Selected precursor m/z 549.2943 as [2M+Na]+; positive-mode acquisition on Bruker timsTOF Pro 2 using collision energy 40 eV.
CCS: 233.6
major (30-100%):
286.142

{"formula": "C15H21NO3", "fragments": "286.142 C15H21NNaO3+"}
